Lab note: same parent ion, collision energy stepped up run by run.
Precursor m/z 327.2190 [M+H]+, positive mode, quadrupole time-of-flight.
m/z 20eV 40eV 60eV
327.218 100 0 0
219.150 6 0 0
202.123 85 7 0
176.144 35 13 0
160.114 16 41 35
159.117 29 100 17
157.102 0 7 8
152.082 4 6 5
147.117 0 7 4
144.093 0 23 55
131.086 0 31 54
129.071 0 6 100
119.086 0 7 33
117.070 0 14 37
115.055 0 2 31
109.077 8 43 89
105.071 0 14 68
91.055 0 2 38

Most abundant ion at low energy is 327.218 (C19H27N4O+); at high energy it is 129.071 (C10H9+).
Q: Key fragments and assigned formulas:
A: 202.123 C13H16NO+, 176.144 C12H18N+, 160.114 C11H14N+, 159.117 C12H15+, 144.093 C11H12+, 131.086 C10H11+, 129.071 C10H9+, 119.086 C9H11+
Q: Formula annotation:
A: C19H26N4O
Q: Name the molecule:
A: N-[2-(1-methyl-1H-pyrazol-5-yl)ethyl]-5-(propan-2-yl)-1,2,3,4-tetrahydroisoquinoline-2-carboxamide
Q: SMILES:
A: c1cnn(C)c1CCNC(=O)N1CCc2c(cccc2C(C)C)C1
